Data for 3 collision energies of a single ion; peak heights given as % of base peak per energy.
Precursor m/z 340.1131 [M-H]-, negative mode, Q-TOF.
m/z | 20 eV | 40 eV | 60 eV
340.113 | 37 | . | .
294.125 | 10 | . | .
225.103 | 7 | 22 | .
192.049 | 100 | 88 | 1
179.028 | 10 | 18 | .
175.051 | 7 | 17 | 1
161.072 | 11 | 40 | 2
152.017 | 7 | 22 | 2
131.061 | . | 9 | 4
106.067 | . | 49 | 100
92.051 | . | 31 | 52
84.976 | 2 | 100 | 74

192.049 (C10H10NOS-) is most intense at low collision energy but is overtaken by 106.067 (C7H8N-) at high collision energy.
FRAGMENTS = 294.125 C17H16N3O2-; 192.049 C10H10NOS-; 179.028 C8H7N2OS-; 175.051 C9H7N2O2-; 161.072 C9H9N2O-; 106.067 C7H8N-; 92.051 C6H6N-; 84.976 C3HOS-
FORMULA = C18H19N3O2S
SMILES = Cc1cccc(NC(=O)C2CSCN2C(=O)c2ccc(C)nc2)c1
